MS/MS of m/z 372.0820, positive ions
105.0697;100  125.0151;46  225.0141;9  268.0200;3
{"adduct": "[M+H]+", "formula": "C20H18ClNO2S", "fragments": "268.0200 C12H11ClNO2S+; 225.0141 C11H10ClOS+; 125.0151 C7H6Cl+; 105.0697 C8H9+", "diagnostic_ions": "125.0151 = chlorobenzyl", "smiles": "CC(NC(=O)c1sccc1OCc1ccc(Cl)cc1)c1ccccc1", "instrument": "Orbitrap ID-X", "collision_energy": "NCE 15%"}
